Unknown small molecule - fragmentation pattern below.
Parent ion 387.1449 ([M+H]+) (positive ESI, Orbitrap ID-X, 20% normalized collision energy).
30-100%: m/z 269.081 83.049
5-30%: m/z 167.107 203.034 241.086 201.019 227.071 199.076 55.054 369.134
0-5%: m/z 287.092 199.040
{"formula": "C21H22O7", "rdbe": "11", "class": "Phenylpropanoids and polyketides > Coumarins and derivatives > Furanocoumarins", "smiles": "CC=C(C)C(=O)OC(C)(C)C(O)COc1c2occc2cc2ccc(=O)oc12", "name": "[3-hydroxy-2-methyl-4-(7-oxofuro[3,2-g]chromen-9-yl)oxybutan-2-yl] (Z)-2-methylbut-2-enoate"}
